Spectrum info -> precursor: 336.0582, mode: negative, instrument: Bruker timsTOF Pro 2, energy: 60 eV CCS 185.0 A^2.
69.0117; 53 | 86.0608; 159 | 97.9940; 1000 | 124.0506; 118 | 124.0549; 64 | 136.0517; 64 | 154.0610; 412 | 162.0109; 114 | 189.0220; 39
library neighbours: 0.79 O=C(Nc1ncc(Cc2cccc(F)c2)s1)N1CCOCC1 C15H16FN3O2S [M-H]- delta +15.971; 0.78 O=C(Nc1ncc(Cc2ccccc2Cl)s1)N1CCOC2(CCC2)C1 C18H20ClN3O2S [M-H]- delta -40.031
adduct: [M-H]-
candidate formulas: C15H16ClN3O2S (+0.9 ppm), C12H14ClF6NO (-4.0 ppm), C17H17Cl2NO2 (+5.5 ppm), C10H8FN9O4 (-8.5 ppm); 95 CHNOPSFCl formulas within 10 ppm
formula: C15H16ClN3O2S
fragments: 97.9940 C3H2N2S-, 86.0608 C4H8NO-
name: N-{5-[(2-chlorophenyl)methyl]-1,3-thiazol-2-yl}morpholine-4-carboxamide
smiles: O=C(Nc1ncc(Cc2ccccc2Cl)s1)N1CCOCC1
